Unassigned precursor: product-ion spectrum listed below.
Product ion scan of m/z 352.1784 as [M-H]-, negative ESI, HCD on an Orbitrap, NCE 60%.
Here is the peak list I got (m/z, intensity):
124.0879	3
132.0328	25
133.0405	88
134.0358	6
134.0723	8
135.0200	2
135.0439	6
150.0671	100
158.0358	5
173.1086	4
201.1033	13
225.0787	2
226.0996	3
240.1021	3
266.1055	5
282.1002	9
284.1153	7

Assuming [M-H]-, subtracting the adduct gives 352.1784 + 1.0073 = 353.1857 Da for the neutral.
Candidates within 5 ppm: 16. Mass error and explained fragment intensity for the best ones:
C19H23N5O2 +1.4 ppm, 100%
C16H24FN5O3 -1.8 ppm, 91%
C17H28N3O3P -3.3 ppm, 92%
C18H28ClN3O2 -3.8 ppm, 88%
Of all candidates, C19H23N5O2 explains the product ions best (+1.4 ppm, RDBE 11).
Major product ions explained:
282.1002 C14H12N5O2-, loss of C5H10
201.1033 C12H13N2O-, loss of C7H9N3O
150.0671 C7H8N3O-, loss of C12H14N2O
133.0405 C7H5N2O-, loss of C12H17N3O
132.0328 C7H4N2O-, loss of C12H18N3O
Portions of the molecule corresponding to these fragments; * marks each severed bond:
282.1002 *n1c(=O)[nH]c2cc(C(=O)Nc3cc(C(C)C)[nH]n3)ccc21
201.1033 *c1ccc2c(c1)[nH]c(=O)n2C1CCCC1
150.0671 *C(=O)Nc1cc(C(C)C)[nH]n1
133.0405 *c1ccc2c(c1)[nH]c(=O)n2*
We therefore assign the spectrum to CC(C)c1cc(NC(=O)c2ccc3c(c2)[nH]c(=O)n3C2CCCC2)n[nH]1, a compound of formula C19H23N5O2.
